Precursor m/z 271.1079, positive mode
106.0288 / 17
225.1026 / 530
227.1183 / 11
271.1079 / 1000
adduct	[M+H]+
candidate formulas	C15H14N2O3 (+0.7 ppm), C10H17F3N2OS (-2.8 ppm), C9H15N6O2P (+4.5 ppm); 13 CHNOPSFCl formulas within 5 ppm
formula	C15H14N2O3
fragments	225.1026 C14H13N2O+
rdbe	10
smiles	O=C(NC(Cc1ccccc1)C(=O)O)c1cccnc1
instrument	Orbitrap ID-X
collision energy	NCE 20
